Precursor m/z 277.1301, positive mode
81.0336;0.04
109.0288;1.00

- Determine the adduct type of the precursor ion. [M+H]+
- Candidate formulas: C10H17FN4O4 (-2.0 ppm), C13H16N4O3 (+2.1 ppm), C9H20F3N2O2P (+5.0 ppm), C11H13FN8 (-6.9 ppm); 16 CHNOPSFCl formulas within 10 ppm
- What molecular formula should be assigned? C13H16N4O3
- What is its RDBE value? 8
- What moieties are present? amide, piperidine, furan
- Give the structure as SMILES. n1nc(N)oc1C1CCCN(C(=O)c2cocc2C)C1
- Instrument: Bruker timsTOF Pro 2
- Energy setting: 60 eV
- Collision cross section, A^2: 160.0
